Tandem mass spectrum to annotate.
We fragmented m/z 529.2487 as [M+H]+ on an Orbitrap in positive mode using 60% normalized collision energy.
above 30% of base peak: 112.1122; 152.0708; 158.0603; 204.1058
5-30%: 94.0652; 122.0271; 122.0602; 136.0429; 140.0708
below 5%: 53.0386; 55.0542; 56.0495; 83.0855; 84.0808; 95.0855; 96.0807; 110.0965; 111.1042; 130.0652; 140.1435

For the [M+H]+ case the neutral comes to 529.2487 - 1.0073 = 528.2414 Da.
Accurate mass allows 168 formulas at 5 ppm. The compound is C27H36N4O5S (+1.5 ppm, 12 rings plus double bonds).
Interpretation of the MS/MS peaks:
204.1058 C9H18NO2S+, loss of C18H19N3O3
158.0603 C10H8NO+, loss of C17H29N3O4S
152.0708 C8H10NO2+, loss of C19H27N3O3S
112.1122 C7H14N+, loss of C20H23N3O5S
94.0652 C6H8N+, loss of C21H29N3O5S
Substructures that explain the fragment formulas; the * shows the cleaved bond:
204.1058 *C(C)C1CCN(S(=O)(=O)CC)CC1
158.0603 *C(=O)c1c(C)n(*)c2ccccc12
152.0708 *Cc1c(OC)cc(C)[nH]c1=O
112.1122 *C(C)C1CCN(*)CC1
Result: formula C27H36N4O5S, SMILES CCS(=O)(=O)N1CCC(C(C)n2c(C)c(C(=O)NCc3c(OC)cc(C)[nH]c3=O)c3ccccc32)CC1
Chemical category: Indoles and derivatives / Indolecarboxylic acids and derivatives
